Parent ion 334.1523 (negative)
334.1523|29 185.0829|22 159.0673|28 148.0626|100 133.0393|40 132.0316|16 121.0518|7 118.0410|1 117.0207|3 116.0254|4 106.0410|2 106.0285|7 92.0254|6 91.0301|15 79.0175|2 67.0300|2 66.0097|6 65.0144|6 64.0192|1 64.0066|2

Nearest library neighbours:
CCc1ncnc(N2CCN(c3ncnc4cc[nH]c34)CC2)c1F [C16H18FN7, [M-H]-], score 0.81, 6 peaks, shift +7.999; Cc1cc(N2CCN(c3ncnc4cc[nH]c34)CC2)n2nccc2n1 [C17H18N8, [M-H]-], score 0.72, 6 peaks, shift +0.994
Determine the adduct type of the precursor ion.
[M-H]-
Formula:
C16H17N9
What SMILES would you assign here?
Cn1cnc2c(N3CCN(c4ncnc5cc[nH]c45)CC3)ncnc21
Instrument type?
Orbitrap ID-X, MSn scans merged into one pseudo-MS2
Collision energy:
stepped or merged NCE 20/40/45/60
